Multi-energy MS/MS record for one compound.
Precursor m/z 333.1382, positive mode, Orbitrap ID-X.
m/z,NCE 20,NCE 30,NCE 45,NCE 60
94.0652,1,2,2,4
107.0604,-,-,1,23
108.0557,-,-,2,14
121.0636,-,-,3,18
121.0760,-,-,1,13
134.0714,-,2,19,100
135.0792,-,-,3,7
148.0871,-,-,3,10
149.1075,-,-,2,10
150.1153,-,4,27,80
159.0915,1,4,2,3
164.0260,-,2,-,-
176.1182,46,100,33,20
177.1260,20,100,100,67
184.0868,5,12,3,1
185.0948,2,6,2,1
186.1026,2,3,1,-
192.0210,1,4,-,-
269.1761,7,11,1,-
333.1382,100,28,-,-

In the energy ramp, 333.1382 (C16H21N4O2S+) starts as the base peak and 134.0714 (C7H8N3+) ends as it.
- What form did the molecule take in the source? [M+H]+
- Note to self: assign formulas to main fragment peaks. 177.1260 C10H15N3+, 176.1182 C10H14N3+, 150.1153 C9H14N2+, 148.0871 C8H10N3+, 134.0714 C7H8N3+, 121.0760 C7H9N2+, 121.0636 C6H7N3+, 108.0557 C5H6N3+
- What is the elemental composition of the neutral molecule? C16H20N4O2S
- SMILES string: c1cc(S(=O)(=O)Nc2ccc(N3CCCCC3)nc2)cnc1C
